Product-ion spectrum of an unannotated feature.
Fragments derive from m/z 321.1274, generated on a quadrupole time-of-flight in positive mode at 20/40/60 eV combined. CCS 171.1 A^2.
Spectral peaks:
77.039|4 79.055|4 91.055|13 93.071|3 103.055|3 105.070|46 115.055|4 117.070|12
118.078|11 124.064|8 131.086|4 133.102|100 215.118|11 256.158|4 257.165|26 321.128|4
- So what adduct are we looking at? [M+H]+
- Parent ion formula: C16H21N2O3S+
- Which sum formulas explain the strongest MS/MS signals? 133.102 C10H13+, 131.086 C10H11+, 124.064 C6H8N2O+, 118.078 C9H10+, 117.070 C9H9+, 105.070 C8H9+, 91.055 C7H7+, 79.055 C6H7+
- The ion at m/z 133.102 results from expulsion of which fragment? C6H8N2O3S
- What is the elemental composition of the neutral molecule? C16H20N2O3S
- Which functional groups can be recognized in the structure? benzene ring
- Structure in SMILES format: n1nc(CS(=O)(=O)Cc2ccc(C(C)C)cc2)oc1C1CC1
